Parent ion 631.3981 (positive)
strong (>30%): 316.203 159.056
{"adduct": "[2M+H]+", "formula": "C18H25N3O2", "name": "1-methyl-5-[5-(2-methylpropyl)-1,4-oxazepane-4-carbonyl]-1H-1,3-benzodiazole", "smiles": "CC(C)CC1CCOCCN1C(=O)c1ccc2c(c1)ncn2C", "instrument": "Bruker timsTOF Pro 2", "collision_energy": "60 eV", "ccs": "254.9"}
